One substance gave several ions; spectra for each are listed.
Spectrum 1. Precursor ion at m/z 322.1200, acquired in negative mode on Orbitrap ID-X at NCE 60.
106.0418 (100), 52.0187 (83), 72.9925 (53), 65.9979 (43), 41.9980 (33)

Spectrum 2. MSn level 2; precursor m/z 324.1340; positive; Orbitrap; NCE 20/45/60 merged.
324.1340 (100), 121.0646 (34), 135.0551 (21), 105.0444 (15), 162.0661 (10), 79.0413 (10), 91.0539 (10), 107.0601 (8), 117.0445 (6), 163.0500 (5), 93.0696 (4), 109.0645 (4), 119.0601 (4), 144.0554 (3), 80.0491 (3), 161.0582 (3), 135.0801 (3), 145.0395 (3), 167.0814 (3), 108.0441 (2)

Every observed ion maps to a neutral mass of 323.1273 from 322.1200 as [M-H]-, 323.1267 from 324.1340 as [M+H]+.
1. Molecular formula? C18H17N3O3
2. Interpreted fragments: from the [M+H]+ precursor, 162.0661 C8H8N3O+, 121.0646 C8H9O+, 105.0444 C6H5N2+, 91.0539 C7H7+, 79.0413 C5H5N+
3. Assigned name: 3-(2-METHOXYPHENYL)-N-[3-(PYRIDIN-3-YL)-1,2-OXAZOL-5-YL]PROPANAMIDE
4. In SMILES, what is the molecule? COc1ccccc1CCC(=O)Nc1cc(-c2cccnc2)no1
